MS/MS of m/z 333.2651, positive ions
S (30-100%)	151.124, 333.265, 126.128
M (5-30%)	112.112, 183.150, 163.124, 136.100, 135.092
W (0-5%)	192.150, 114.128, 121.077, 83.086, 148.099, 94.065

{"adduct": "[M+H]+", "formula": "C19H32N4O", "smiles": "CC1CC(C)CN(C(=O)CN2CCc3c(nc(C(C)C)n3C)C2)C1", "instrument": "Bruker timsTOF Pro 2", "collision_energy": "stepped 20/40/60 eV", "ccs": "189.8"}
